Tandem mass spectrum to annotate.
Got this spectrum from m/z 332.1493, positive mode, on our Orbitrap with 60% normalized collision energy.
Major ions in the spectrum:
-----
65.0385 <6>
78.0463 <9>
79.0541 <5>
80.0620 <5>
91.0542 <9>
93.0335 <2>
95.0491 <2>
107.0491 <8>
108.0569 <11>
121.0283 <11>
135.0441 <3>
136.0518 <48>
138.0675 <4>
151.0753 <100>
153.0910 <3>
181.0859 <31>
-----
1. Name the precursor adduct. [M+H]+
2. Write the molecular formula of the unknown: C18H21NO5
3. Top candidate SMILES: COc1cc(OC)c(OC)cc1CNCc1ccc2c(c1)OCO2
4. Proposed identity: 1-(1,3-benzodioxol-5-yl)-N-(2,4,5-trimethoxybenzyl)methanamine
